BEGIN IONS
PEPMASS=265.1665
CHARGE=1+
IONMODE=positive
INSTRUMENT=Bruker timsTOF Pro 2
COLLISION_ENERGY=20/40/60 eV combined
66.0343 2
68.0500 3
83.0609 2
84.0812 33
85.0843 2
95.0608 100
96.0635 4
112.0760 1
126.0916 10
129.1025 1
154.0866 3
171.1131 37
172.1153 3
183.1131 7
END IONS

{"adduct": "[M+H]+", "formula": "C13H20N4O2", "smiles": "CC(=O)N1CCC(C)(C(=O)NCc2c[nH]nc2C)C1"}
